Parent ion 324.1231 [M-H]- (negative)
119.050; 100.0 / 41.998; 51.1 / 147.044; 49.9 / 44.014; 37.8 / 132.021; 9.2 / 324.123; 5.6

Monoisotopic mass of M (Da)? 325.1314
Possible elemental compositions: C14H19F4NO3 (+0.8 ppm), C13H28NO2PS2 (+1.4 ppm), C19H19NO4 (-3.2 ppm), C8H20F4N5O2P (+4.0 ppm), C17H18F3NO2 (+4.3 ppm); 24 CHNOPSFCl formulas within 5 ppm
Elemental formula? C19H19NO4
SMILES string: COc1cccc2cc(C(=O)NCCC(O)c3ccccc3)oc12
Which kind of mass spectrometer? Orbitrap ID-X
Which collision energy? NCE 30%
